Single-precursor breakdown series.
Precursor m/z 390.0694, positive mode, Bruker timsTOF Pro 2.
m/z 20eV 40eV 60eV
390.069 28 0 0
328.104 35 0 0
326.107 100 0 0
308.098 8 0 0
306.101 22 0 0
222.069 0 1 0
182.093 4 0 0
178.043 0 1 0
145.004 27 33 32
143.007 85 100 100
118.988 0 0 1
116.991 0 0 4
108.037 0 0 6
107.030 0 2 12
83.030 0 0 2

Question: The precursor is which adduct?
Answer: [M+H]+
Question: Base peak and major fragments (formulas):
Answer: 107.030 C7H4F+
Question: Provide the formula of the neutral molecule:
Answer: C15H17ClFN3O4S
Question: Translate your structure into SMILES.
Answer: Cc1noc(C2CCC(CNS(=O)(=O)Cc3ccc(F)c(Cl)c3)O2)n1
